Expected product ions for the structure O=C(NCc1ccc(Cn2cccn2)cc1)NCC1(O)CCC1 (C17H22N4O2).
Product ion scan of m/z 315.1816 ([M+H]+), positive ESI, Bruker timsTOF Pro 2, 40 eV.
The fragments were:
# big peaks [above 30% of base peak]
84.0812 [C5H10N+], 120.0813 [C8H10N+], 146.0605 [C9H8NO+], 171.0926 [C11H11N2+]
# mid-size peaks [5-30%]
82.0657 [C5H8N+], 91.0546 [C7H7+], 93.0705 [C7H9+], 118.0656 [C8H8N+]
